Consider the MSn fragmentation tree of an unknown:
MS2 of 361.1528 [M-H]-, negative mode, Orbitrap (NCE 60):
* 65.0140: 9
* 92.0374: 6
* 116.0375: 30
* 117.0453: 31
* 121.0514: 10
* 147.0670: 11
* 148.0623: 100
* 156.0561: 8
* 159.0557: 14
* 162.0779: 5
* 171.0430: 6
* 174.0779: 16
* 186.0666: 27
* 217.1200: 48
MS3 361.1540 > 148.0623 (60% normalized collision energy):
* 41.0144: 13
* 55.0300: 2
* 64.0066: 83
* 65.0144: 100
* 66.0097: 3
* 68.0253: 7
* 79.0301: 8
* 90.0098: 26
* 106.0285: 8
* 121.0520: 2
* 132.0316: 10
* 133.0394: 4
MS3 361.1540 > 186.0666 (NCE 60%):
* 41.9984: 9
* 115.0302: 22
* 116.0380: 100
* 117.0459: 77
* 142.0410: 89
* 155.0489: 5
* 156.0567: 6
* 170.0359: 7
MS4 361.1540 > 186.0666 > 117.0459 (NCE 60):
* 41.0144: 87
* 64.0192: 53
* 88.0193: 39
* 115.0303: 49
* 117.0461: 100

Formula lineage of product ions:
C18H17N8O- -(C12H11N3O)-> C6H6N5-
C18H17N8O- -(C8H9N5)-> C10H8N3O- -(C3H3NO)-> C7H5N2-
Question: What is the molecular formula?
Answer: C18H18N8O
Question: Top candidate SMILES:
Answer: Cn1ncc2c(N3CCN(C(=O)c4ccc5nc[nH]c5c4)CC3)ncnc21
